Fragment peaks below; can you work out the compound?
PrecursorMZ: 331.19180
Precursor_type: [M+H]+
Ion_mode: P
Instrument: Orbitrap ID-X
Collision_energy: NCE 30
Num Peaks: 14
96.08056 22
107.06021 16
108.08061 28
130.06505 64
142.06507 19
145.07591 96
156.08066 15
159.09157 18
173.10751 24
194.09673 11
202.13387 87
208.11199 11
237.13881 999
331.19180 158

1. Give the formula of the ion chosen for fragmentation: C21H23N4+
2. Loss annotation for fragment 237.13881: C5H6N2
3. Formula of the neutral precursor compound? C21H22N4
4. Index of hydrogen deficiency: 13
5. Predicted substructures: tertiary amine, aniline nitrogen, benzene ring, pyridine, pyrrolidine
6. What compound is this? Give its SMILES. c1ccc(N2CC3CCN(Cc4ccnc5ccccc45)C3C2)nc1
